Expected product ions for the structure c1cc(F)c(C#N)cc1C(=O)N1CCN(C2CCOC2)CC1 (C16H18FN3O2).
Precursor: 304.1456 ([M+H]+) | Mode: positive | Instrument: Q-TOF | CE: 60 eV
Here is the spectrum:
[93.0142,4] [C6H2F+],
[99.0110,6],
[100.0187,46],
[120.0247,100] [C7H3FN+],
[138.0354,4] [C7H5FNO+],
[148.0197,78] [C8H3FNO+],
[148.0311,58],
[149.0272,10] [C8H4FNO+]
CCS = 180.0
